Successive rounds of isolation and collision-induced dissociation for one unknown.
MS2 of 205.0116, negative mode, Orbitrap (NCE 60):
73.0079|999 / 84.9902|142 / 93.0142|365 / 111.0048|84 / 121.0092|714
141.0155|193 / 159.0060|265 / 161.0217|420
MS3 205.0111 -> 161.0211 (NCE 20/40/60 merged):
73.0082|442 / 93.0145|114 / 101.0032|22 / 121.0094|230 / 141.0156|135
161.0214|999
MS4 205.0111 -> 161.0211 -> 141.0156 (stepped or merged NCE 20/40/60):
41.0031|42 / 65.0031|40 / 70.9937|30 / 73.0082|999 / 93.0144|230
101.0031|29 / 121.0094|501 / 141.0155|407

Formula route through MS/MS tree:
C8H4F3O3- -(CO2)-> C7H4F3O- -(FH)-> C7H3F2O-
adduct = [M-H]-
formula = C8H5F3O3
smiles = O=C(O)c1cc(O)cc(C(F)(F)F)c1
